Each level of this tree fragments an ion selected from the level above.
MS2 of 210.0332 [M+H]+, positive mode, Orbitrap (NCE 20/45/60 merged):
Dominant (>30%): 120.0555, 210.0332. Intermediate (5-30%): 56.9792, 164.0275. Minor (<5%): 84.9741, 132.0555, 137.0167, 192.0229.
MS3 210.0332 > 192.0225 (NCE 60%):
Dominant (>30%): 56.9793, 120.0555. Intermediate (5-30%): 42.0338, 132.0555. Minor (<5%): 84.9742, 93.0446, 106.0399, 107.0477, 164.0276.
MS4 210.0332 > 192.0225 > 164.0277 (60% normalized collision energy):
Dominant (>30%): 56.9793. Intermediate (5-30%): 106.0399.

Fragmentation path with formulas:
C8H8N3O2S+ -(H2O)-> C8H6N3OS+ -(CO)-> C7H6N3S+
formula	C8H7N3O2S
smiles	Cn1cc(-c2nc(C(=O)O)cs2)cn1
